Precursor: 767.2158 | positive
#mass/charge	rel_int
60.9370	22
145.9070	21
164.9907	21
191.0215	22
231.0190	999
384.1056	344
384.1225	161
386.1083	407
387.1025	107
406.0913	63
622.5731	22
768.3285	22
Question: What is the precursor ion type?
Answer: [2M+H]+
Question: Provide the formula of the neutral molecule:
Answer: C20H18ClN3O3
Question: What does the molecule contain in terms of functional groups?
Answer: amide, benzene ring, piperidine, aryl chloride
Question: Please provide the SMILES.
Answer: O=C(c1ccc(Oc2cccc(Cl)c2)cc1)N1CCCCC1c1ncon1
Question: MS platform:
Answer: Bruker timsTOF Pro 2
Question: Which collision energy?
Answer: stepped 20/40/60 eV
Question: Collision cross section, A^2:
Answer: 258.0
